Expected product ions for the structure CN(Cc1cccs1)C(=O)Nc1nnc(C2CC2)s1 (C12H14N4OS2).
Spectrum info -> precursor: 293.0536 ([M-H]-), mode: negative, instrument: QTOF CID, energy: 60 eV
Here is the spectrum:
• 110.006 [100%] (C5H4NS-)
• 126.039 [95%] (C6H8NS-)
• 194.040 [51%] (C8H8N3OS-)
• 227.033 [4%]
CCS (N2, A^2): 254.4
